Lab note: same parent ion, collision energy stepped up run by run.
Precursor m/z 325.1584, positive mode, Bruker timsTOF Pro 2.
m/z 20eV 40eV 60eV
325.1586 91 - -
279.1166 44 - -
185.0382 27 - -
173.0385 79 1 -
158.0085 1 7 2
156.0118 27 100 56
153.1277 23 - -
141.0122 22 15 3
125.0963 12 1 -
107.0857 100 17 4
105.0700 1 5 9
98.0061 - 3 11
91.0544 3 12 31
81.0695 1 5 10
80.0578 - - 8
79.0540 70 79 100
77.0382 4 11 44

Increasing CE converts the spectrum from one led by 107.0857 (C8H11+) to one led by 79.0540 (C6H7+).
ADDUCT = [M+H]+
FRAGMENTS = 279.1166 C14H19N2O2S+, 185.0382 C7H9N2O2S+, 156.0118 C6H6NO2S+, 153.1277 C10H17O+, 141.0122 C5H5N2OS+, 125.0963 C8H13O+, 107.0857 C8H11+, 98.0061 C4H4NS+
FORMULA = C16H24N2O3S
SMILES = CCOC1CC(NC(=O)c2csc(COC)n2)C12CCCC2
